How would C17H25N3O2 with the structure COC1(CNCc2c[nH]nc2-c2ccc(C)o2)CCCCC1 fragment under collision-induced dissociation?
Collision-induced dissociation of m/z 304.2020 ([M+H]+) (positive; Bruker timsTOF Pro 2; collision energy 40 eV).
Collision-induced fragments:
m/z	rel. int.	label
106.066	19	C7H8N+
112.113	5	C7H14N+
116.051	10
118.054	5	C7H6N2+
119.061	9	C7H7N2+
133.077	43	C8H9N2+
134.070	7
161.072	100	C9H9N2O+
CCS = 172.4
